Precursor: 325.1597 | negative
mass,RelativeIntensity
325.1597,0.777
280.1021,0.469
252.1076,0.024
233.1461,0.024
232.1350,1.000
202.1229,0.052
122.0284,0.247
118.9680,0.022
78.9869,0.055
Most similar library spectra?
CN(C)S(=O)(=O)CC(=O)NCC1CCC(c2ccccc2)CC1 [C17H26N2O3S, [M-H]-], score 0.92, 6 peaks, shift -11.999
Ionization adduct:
[M-H]-
From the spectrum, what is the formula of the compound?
C16H26N2O3S
Key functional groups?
amide, sulfonamide, benzene ring
Structure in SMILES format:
CN(C)S(=O)(=O)CC(=O)NCCc1ccc(C(C)(C)C)cc1
Instrument:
Bruker timsTOF Pro 2
Which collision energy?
20 eV
CCS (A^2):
187.6
